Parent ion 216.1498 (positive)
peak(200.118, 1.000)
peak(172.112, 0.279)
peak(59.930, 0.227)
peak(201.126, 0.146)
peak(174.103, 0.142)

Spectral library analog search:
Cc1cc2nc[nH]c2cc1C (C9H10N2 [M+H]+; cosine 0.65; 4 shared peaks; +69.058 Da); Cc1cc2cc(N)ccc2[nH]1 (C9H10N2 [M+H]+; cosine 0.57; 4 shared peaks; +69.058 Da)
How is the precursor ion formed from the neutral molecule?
[M+H-2H2O]+
Monoisotopic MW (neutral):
251.1634
Molecular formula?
C13H21N3O2
Which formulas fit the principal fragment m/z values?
201.126 C12H15N3+, 200.118 C12H14N3+, 174.103 C10H12N3+
Index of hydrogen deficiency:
5
Proposed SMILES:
COC(=O)C1CCn2c(nnc2CC(C)(C)C)C1
Instrument:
Orbitrap ID-X
Collision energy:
NCE 60
